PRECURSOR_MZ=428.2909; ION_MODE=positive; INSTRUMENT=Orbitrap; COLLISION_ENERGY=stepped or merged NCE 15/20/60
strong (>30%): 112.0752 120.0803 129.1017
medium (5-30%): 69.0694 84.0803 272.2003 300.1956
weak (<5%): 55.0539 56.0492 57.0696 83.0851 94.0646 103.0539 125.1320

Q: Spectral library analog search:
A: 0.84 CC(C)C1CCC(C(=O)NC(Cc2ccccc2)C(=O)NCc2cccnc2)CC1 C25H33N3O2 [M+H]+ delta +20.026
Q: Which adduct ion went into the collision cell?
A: [M+H]+
Q: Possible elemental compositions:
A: C25H37N3O3 (+0.3 ppm), C15H35F2N9O3 (+1.2 ppm), C18H37N9OS (-1.3 ppm), C17H41N5O5S (+1.8 ppm), C20H37F4N3O2 (+3.4 ppm); 22 CHNOPSFCl formulas within 5 ppm
Q: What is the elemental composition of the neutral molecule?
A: C25H37N3O3
Q: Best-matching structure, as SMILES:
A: CC(C)C1CCC(C(=O)NC(Cc2ccccc2)C(=O)N2CCC(C(N)=O)CC2)CC1
